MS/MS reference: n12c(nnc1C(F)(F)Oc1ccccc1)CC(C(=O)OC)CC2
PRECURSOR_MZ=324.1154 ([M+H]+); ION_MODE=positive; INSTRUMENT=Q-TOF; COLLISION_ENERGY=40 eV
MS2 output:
HIGH (30-100%)	77.039 [C6H5+]; 170.053 [C7H6F2N3+]; 172.069 [C7H8F2N3+]; 231.082; 244.089 [C13H11FN3O+]; 264.095 [C13H12F2N3O+]; 324.116 [C15H16F2N3O3+]
MID (5-30%)	78.034; 145.040; 148.051 [C7H6N3O+]; 150.035; 168.057 [C7H7FN3O+]; 176.046; 196.088 [C9H11FN3O+]; 208.072 [C9H10N3O3+]; 224.082 [C13H10N3O+]; 228.078 [C9H11FN3O3+]; 230.074 [C9H10F2N3O2+]; 242.073 [C13H9FN3O+]; 304.109 [C15H15FN3O3+]
CCS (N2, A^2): 169.8
